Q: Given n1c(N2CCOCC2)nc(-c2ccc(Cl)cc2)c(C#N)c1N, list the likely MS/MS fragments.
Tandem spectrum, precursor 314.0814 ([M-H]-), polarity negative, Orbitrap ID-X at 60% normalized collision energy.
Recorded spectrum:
65.014 (rel. int. 16) / 67.030 (rel. int. 33) / 202.018 (rel. int. 100) C10H5ClN3-
